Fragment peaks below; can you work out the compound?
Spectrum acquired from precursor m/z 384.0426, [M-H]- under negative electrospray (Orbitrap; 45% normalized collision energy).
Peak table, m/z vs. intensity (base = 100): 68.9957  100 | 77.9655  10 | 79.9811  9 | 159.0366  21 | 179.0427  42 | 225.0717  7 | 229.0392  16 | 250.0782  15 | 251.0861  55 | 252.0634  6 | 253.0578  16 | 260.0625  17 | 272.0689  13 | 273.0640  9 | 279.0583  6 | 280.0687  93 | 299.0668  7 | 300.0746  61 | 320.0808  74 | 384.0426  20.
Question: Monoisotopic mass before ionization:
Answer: 385.0508
Question: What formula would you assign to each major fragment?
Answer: 272.0689 C16H9F3N-; 229.0392 C10H5F4N2-; 159.0366 C9H4FN2-; 77.9655 NO2S-; 68.9957 CF3-
Question: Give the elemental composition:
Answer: C16H11F4N3O2S
Question: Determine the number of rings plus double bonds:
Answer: 11
Question: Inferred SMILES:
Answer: NS(=O)(=O)c1ccc(-n2nc(C(F)(F)F)cc2-c2ccc(F)cc2)cc1
Question: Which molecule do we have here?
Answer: Mavacoxib
